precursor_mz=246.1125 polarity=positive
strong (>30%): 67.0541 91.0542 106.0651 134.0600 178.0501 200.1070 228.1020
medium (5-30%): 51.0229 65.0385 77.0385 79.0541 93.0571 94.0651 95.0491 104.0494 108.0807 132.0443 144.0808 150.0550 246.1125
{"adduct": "[M+H]+", "formula": "C14H15NO3", "precursor_ion": "C14H16NO3+", "fragments": "228.1020 C14H14NO2+, 200.1070 C13H14NO+, 178.0501 C9H8NO3+, 150.0550 C8H8NO2+, 134.0600 C8H8NO+, 106.0651 C7H8N+, 91.0542 C7H7+, 67.0541 C5H7+", "smiles": "C1=CCC(C(=O)Nc2ccc(C)c(C(=O)O)c2)C1", "instrument": "Orbitrap ID-X, MSn scans merged into one pseudo-MS2", "collision_energy": "merged NCE 20/30/40/60"}
